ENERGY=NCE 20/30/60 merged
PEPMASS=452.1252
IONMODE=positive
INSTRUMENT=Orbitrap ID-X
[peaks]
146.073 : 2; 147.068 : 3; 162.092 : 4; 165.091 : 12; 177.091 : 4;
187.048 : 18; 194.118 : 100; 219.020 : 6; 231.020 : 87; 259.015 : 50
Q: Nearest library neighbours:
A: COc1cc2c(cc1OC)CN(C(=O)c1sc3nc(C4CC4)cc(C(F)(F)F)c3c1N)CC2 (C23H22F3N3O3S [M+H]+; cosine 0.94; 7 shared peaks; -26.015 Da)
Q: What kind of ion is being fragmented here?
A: [M+H]+
Q: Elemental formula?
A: C21H20F3N3O3S
Q: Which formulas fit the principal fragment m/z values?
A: 259.015 C10H6F3N2OS+, 231.020 C9H6F3N2S+, 194.118 C11H16NO2+
Q: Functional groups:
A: amide; methoxy; nitrile; thioether; benzene ring; pyridine; trifluoromethyl
Q: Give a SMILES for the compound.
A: COc1cc2c(cc1OC)CN(C(=O)CSc1nc(C)cc(C(F)(F)F)c1C#N)CC2
